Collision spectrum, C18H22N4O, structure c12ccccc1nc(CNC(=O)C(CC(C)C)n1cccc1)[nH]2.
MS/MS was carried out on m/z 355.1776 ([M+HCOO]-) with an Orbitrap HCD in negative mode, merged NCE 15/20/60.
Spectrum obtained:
above 30% of base peak: 146.073 309.172
5-30%: 41.998 117.046
below 5%: 66.035 179.119
